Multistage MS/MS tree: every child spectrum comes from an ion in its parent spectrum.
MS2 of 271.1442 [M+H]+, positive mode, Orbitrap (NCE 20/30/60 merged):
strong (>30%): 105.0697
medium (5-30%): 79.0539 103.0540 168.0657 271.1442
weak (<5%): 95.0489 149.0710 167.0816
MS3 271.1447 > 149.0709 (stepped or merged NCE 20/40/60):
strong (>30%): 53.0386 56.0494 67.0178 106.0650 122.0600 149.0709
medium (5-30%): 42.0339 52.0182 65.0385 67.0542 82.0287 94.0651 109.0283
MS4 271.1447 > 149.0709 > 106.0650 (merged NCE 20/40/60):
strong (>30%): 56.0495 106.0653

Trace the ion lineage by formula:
C16H19N2O2+ -(C8H10O)-> C8H9N2O+ -(CHNO)-> C7H8N+
Composition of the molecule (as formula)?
C16H18N2O2
Enter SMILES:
Cc1ccccc1CNC(=O)c1cn(C)c(C)cc1=O
